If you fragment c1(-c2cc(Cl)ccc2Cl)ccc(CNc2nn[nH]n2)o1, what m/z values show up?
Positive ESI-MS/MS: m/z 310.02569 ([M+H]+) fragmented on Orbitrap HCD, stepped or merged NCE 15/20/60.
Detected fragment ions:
+ (<5%): m/z 126.04612, 161.01502, 179.02562
++ (5-30%): m/z 98.04571, 172.95541, 189.02124
+++ (>30%): m/z 162.02284, 224.98691
